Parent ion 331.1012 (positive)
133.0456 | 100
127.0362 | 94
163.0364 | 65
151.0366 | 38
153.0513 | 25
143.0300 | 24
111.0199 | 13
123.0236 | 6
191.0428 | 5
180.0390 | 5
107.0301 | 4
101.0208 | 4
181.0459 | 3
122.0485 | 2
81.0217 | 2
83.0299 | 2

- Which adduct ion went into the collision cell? [M+H]+
- Candidate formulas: C11H10N10O3 (+0.6 ppm), C9H19ClN4O7 (-0.9 ppm), C16H12F2N4O2 (+3.3 ppm), C16H20F2OS2 (+4.7 ppm), C8H20Cl2N8S (+9.3 ppm); 74 CHNOPSFCl formulas within 10 ppm
- Elemental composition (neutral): C16H12F2N4O2
- For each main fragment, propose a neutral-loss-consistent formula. 191.0428 C10H5F2N2+; 153.0513 C9H7F2+; 151.0366 C9H5F2+; 127.0362 C7H5F2+
- Give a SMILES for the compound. COc1cc(-c2noc(C3CC3c3ccc(F)cc3F)n2)ncn1
- Which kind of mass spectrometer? Bruker timsTOF Pro 2
- CE: 60 eV
- CCS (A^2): 178.3
